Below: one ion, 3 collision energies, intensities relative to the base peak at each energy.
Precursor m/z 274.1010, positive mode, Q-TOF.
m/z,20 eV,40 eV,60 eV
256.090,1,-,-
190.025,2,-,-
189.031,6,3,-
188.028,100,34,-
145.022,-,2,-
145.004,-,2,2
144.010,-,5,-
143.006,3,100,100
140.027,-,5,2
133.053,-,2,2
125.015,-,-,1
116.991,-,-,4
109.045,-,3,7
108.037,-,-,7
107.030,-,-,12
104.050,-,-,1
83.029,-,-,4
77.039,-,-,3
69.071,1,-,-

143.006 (C7H5ClF+) becomes the base peak at high energy, while 188.028 (C8H8ClFNO+) holds that role at low energy.
Q: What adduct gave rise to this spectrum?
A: [M+H]+
Q: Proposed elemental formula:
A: C13H17ClFNO2
Q: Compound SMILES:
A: CC(C)(CCO)NC(=O)Cc1c(F)cccc1Cl
